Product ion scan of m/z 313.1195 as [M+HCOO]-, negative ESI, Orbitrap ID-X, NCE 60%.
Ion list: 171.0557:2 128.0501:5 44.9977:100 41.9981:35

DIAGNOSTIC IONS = 41.9981 = cyanate
FORMULA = C16H16N2O2
RDBE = 10
SMILES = O=C(NC1C=CC(CO)C1)c1cccc2cnccc12
